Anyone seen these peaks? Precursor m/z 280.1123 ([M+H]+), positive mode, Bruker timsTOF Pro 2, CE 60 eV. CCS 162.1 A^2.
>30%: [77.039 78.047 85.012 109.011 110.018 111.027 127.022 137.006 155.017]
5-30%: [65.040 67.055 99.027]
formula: C13H17N3O2S
smiles: Cc1sc(C(=O)O)cc1CN(C)CCn1cccn1
name: 5-methyl-4-({methyl[2-(1H-pyrazol-1-yl)ethyl]amino}methyl)thiophene-2-carboxylic acid
